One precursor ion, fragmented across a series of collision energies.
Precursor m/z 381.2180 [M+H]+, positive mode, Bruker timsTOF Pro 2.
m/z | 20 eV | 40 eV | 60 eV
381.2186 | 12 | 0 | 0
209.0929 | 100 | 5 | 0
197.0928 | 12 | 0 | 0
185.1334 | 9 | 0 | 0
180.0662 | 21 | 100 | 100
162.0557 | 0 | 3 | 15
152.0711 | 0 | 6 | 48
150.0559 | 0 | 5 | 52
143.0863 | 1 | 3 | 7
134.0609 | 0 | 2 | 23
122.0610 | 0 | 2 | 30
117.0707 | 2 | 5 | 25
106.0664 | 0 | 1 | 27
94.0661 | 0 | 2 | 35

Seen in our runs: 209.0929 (C10H13N2O3+) tops the low-energy scan, 180.0662 (C9H10NO3+) tops the high-energy scan.
Question: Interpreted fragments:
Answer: 209.0929 C10H13N2O3+; 197.0928 C9H13N2O3+; 180.0662 C9H10NO3+; 162.0557 C9H8NO2+; 152.0711 C8H10NO2+; 150.0559 C8H8NO2+; 134.0609 C8H8NO+; 122.0610 C7H8NO+
Question: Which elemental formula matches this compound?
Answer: C23H28N2O3
Question: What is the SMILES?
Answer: O=C(c1coc(C2CCOCC2)n1)N1CC2(CCCCC2)C1c1ccccc1
Question: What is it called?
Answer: 2-[2-(oxan-4-yl)-1,3-oxazole-4-carbonyl]-1-phenyl-2-azaspiro[3.5]nonane
